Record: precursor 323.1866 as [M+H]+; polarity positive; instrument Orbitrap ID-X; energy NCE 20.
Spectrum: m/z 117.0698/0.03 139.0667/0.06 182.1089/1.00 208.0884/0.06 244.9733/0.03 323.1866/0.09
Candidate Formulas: C19H22N4O (-0.1 ppm), C11H23F5N4O (+0.4 ppm), C16H23FN4O2 (-3.7 ppm), C12H19FN10 (+4.7 ppm); 13 CHNOPSFCl formulas within 5 ppm
Formula: C16H23FN4O2
Precursor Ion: C16H24FN4O2+
Fragments: 208.0884 C10H11FN3O+, 182.1089 C9H13FN3+, 139.0667 C7H8FN2+
Smiles: CC1(CNC(=O)N2CCN(c3ncccc3F)CC2)CCOC1
